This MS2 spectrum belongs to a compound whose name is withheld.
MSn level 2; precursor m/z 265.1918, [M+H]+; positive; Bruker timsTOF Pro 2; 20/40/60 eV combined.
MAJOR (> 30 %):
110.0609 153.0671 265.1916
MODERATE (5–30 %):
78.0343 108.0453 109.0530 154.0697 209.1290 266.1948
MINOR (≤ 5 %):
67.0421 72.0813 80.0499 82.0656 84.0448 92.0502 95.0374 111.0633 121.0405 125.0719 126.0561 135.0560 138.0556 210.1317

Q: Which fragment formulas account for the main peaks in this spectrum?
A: 209.1290 C11H17N2O2+, 153.0671 C7H9N2O2+, 110.0609 C6H8NO+
Q: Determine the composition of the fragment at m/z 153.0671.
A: C7H9N2O2+
Q: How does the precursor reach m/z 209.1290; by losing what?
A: C4H8
Q: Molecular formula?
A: C15H24N2O2
Q: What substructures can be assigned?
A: amide; pyridine
Q: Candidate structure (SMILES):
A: CCC(C)N(C(=O)c1ccn(C)c(=O)c1)C(C)CC
